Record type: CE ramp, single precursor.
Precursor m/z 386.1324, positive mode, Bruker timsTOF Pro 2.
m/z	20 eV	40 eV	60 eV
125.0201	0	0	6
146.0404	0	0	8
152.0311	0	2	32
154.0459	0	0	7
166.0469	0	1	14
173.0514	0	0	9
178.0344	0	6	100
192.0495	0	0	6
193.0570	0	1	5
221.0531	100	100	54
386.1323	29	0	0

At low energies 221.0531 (C11H7F2N2O+) dominates the spectrum; 178.0344 (C9H4F2N2+) does so at high energies.
Adduct: [M+H]+
Fragments: 221.0531 C11H7F2N2O+, 178.0344 C9H4F2N2+
Formula: C20H17F2N3O3
Smiles: COc1ccc2c(c1)N(C(=O)c1cc(C)n(-c3ccc(F)cc3F)n1)CCO2
